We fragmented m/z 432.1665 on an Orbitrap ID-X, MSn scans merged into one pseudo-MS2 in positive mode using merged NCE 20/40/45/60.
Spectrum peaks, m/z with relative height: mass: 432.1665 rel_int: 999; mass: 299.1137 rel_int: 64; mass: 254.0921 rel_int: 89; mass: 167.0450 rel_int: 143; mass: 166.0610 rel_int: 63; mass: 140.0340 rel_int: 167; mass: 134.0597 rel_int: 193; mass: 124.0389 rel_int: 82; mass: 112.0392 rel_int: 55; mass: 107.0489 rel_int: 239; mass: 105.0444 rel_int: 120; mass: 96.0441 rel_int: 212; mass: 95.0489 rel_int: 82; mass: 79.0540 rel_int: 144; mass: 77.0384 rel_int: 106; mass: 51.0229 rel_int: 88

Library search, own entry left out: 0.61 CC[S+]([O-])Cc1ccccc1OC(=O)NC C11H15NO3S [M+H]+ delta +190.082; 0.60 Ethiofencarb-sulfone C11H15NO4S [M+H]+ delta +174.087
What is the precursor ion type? [M+H]+
Neutral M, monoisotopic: 431.1594
Which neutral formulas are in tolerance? C23H21N5O4 (-0.3 ppm), C17H28F3NO6S (+0.7 ppm), C20H27F2NO5S (+3.3 ppm); 83 CHNOPSFCl formulas within 5 ppm
Based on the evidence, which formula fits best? C23H21N5O4
Interpreted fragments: 299.1137 C15H15N4O3+; 254.0921 C14H12N3O2+; 134.0597 C8H8NO+; 107.0489 C7H7O+; 105.0444 C6H5N2+; 95.0489 C6H7O+; 79.0540 C6H7+; 77.0384 C6H5+
Compute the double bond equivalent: 16
Functional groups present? amide, methoxy, benzene ring, pyridine
Tentative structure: COc1ccccc1C=NNC(=O)c1cccc(C(=O)NN=Cc2ccccc2OC)n1
